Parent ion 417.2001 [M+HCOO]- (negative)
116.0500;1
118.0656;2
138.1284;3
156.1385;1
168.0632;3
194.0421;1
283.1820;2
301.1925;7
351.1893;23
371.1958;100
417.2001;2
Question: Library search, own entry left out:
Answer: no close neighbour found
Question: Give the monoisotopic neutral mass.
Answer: 372.2025
Question: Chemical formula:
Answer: C19H27F3N2O2
Question: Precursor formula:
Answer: C20H28F3N2O4-
Question: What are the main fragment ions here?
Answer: 371.1958 C19H26F3N2O2-, 351.1893 C19H25F2N2O2-, 301.1925 C18H25N2O2-
Question: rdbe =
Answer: 6
Question: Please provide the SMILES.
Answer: CC(C)(C)C1CCN(C(=O)NC(Cc2ccccc2)C(F)(F)F)CC1O
Question: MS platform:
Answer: Bruker timsTOF Pro 2
Question: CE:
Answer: stepped 20/40/60 eV
Question: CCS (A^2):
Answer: 189.5
